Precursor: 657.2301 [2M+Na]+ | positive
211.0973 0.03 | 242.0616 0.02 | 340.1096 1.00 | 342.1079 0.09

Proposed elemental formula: C16H19N3O2S. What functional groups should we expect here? lactam; thioether; benzene ring. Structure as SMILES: Cc1ccc(N2CCCC(SCc3noc(C)n3)C2=O)cc1. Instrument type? Bruker timsTOF Pro 2. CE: 40 eV. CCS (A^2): 240.4.
